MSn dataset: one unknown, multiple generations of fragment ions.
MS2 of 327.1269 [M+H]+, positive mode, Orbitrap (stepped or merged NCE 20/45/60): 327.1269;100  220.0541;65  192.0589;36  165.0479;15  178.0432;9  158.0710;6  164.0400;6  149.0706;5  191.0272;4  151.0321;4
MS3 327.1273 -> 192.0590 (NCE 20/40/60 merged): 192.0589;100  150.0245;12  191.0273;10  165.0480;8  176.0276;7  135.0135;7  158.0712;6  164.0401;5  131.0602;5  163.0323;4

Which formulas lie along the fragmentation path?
C17H19N4OS+ -(C8H9NO)-> C9H10N3S+
1. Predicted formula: C17H18N4OS
2. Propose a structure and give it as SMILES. N(Cc1ccccc1)C(=O)c1sc2nccc(N(C)C)c2c1N
3. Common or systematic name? 3-amino-N-benzyl-4-(dimethylamino)thieno[2,3-b]pyridine-2-carboxamide
